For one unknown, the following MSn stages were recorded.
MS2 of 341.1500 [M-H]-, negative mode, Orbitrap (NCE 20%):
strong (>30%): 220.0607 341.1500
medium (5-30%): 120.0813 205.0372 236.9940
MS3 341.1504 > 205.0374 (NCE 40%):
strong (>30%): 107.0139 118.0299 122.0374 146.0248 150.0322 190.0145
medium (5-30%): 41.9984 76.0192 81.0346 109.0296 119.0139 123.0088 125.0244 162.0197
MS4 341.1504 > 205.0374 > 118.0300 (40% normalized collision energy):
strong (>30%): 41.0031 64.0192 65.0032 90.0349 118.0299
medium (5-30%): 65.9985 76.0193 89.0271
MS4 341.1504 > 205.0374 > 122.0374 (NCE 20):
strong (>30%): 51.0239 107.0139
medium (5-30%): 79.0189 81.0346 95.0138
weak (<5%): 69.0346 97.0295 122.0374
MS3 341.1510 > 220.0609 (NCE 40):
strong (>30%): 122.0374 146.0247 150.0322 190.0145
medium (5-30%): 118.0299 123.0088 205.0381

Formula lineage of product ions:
C19H21N2O4- -(C9H14N)-> C10H7NO4- -(C3H3O3)-> C7H4NO-
C19H21N2O4- -(C9H14N)-> C10H7NO4- -(C3HNO2)-> C7H6O2-
C19H21N2O4- -(C8H11N)-> C11H10NO4-
Formula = C19H22N2O4
Smiles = Cc1cc(C)cc(NC(=O)CNC(=O)c2ccc(OC)c(OC)c2)c1
